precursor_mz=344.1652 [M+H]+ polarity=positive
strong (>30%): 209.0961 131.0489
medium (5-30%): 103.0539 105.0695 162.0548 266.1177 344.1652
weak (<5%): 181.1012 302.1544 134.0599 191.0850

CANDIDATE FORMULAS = C16H21N7S (0.0 ppm), C11H24F2N5O3P (-1.6 ppm), C23H21NO2 (+2.0 ppm), C13H27F2N3OS2 (+4.6 ppm); 25 CHNOPSFCl formulas within 5 ppm
FORMULA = C23H21NO2
NEUTRAL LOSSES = C6H6 (benzene) to 266.1177
SMILES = O=C(Nc1cccc(C(C)=O)c1)c1ccccc1CCc1ccccc1
INSTRUMENT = Orbitrap ID-X
COLLISION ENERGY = 30% (normalized)
